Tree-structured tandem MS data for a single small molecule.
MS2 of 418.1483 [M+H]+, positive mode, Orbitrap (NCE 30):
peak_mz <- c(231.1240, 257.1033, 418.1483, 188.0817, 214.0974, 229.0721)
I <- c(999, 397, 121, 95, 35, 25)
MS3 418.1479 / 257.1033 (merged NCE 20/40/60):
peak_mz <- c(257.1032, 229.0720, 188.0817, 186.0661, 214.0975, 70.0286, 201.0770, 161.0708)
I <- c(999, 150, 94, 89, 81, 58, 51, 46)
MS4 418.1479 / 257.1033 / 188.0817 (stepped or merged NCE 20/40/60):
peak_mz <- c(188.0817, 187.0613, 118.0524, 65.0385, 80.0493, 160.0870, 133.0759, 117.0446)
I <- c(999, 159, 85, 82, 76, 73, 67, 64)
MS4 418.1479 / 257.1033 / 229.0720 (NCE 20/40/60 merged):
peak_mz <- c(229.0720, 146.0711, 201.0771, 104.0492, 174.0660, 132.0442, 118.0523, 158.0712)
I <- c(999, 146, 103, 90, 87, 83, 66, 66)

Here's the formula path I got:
C20H19F3N5O2+, minus C7H6F3N gives C13H13N4O2+, minus C3H3NO gives C10H10N3O+
C20H19F3N5O2+, minus C7H6F3N gives C13H13N4O2+, minus C2H4 gives C11H9N4O2+
Which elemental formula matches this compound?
C20H18F3N5O2
Translate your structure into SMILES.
O=C(Nc1ccc(C(F)(F)F)cc1)N1CCN(c2ccc(-c3ccco3)nn2)CC1
